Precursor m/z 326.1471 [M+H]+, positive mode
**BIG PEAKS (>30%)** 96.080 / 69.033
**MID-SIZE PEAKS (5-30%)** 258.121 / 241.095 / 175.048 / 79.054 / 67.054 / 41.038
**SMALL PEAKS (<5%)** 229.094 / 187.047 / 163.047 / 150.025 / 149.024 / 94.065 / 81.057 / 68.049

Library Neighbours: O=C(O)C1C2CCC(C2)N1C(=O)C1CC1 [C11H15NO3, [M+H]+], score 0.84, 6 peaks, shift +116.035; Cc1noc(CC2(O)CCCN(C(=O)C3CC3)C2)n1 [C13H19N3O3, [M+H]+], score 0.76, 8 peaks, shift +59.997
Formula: C16H18F3N3O
Precursor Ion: C16H19F3N3O+
Fragments: 258.121 C12H15F3N3+; 96.080 C6H10N+; 69.033 C4H5O+
Smiles: FC(F)(F)c1ccc(N2CC3CCN(C(=O)C4CC4)C3C2)nc1
Instrument: Orbitrap ID-X
Collision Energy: 60% (normalized)
